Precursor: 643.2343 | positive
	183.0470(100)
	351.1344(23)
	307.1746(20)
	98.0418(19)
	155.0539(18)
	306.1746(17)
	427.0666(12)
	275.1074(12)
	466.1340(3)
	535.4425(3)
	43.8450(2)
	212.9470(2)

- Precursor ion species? [2M+H]+
- Formula: C15H16FN3O4
- MS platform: Bruker timsTOF Pro 2
- Collision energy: 60 eV
- CCS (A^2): 235.4
